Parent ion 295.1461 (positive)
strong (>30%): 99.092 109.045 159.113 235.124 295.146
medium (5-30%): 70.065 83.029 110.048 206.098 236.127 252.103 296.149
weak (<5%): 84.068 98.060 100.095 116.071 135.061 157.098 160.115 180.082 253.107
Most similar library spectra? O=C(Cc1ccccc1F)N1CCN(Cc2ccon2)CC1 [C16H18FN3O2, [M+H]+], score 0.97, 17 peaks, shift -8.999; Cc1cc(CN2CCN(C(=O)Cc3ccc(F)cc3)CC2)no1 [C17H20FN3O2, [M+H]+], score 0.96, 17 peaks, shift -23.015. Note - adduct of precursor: [M+H]+. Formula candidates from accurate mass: C15H19FN2O3 (+2.9 ppm), C14H24ClFO3 (-3.3 ppm), C13H21F3N2S (+3.6 ppm), C10H20ClFN6O (+5.8 ppm), C18H18N2O2 (+6.8 ppm); 26 CHNOPSFCl formulas within 10 ppm. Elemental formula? C15H19FN2O3. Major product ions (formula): 159.113 C7H15N2O2+; 109.045 C7H6F+; 99.092 C5H11N2+. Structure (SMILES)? O=C(O)CCN1CCN(C(=O)Cc2ccccc2F)CC1. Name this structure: 3-{4-[2-(2-fluorophenyl)acetyl]piperazin-1-yl}propanoic acid. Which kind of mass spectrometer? Bruker timsTOF Pro 2. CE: stepped 20/40/60 eV. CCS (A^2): 167.7.
